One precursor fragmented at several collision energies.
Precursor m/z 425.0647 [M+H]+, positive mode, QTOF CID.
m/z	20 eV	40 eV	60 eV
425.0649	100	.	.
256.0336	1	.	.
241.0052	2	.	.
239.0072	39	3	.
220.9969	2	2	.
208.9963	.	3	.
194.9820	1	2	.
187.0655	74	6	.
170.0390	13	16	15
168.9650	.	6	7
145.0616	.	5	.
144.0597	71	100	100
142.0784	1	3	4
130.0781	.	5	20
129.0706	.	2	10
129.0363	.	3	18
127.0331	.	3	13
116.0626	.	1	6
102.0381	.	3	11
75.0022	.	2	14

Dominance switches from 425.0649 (C17H22BrN4O2S+) to 144.0597 (C5H10N3S+) across the collision energy range.
What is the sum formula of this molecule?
C17H21BrN4O2S
Top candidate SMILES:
CC(C)c1nnc(NC(=O)NC2(c3cccc(Br)c3)CCOCC2)s1
Chemical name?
1-[4-(3-bromophenyl)oxan-4-yl]-3-[5-(propan-2-yl)-1,3,4-thiadiazol-2-yl]urea
